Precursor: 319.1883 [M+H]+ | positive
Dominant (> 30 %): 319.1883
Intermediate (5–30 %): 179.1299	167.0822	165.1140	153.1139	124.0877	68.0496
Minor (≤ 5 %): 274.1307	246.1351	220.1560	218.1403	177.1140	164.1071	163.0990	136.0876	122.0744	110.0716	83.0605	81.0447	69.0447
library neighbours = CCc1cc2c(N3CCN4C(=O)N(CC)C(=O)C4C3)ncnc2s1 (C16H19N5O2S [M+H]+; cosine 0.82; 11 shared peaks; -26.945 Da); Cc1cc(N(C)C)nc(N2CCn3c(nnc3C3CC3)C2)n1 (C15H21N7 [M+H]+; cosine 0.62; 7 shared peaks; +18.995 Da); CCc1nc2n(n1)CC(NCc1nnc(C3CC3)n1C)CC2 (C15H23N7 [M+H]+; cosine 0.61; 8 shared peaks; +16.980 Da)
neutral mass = 318.1804
formula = C15H22N6O2
fragments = 179.1299 C9H15N4+, 167.0822 C8H11N2O2+, 165.1140 C8H13N4+, 153.1139 C7H13N4+, 124.0877 C6H10N3+
rdbe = 8
smiles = C1CN(c2nnc(CC)c(CC)n2)CC2C(=O)N(CC)C(=O)N12
instrument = Bruker timsTOF Pro 2
collision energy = stepped 20/40/60 eV
ccs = 171.2
